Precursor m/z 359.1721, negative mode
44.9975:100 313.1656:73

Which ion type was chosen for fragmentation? [M+HCOO]-
Formulas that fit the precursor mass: C14H26ClF3N2 (+0.8 ppm), C17H22N4O2 (-1.2 ppm), C8H24FN8O2P (-1.6 ppm), C16H26O6 (+3.1 ppm), C14H23FN4O3 (-4.8 ppm); 16 CHNOPSFCl formulas within 5 ppm
Formula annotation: C17H22N4O2
Interpreted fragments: 313.1656 C17H21N4O2-
What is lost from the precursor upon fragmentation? CH2O2 (formic acid from the adduct) to 313.1656
Proposed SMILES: c1cnc(Nc2cccc(C(=O)NC(CO)C(C)CC)c2)nc1
MS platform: Orbitrap ID-X
Collision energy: NCE 20%
